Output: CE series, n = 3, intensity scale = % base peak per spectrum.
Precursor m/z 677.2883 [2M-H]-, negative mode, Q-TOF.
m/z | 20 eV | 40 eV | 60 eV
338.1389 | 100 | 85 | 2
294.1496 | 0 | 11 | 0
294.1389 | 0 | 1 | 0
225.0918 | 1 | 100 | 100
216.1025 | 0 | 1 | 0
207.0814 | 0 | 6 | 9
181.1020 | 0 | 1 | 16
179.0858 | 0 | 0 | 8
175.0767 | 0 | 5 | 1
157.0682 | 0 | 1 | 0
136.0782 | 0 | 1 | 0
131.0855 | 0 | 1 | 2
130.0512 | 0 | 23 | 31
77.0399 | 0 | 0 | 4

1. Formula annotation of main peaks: 338.1389 C20H20NO4-, 294.1496 C19H20NO2-, 181.1020 C14H13-, 130.0512 C5H8NO3-
2. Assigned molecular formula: C20H21NO4
3. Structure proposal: c1ccc(C(CC(=O)N2CCOCC2C(=O)O)c2ccccc2)cc1
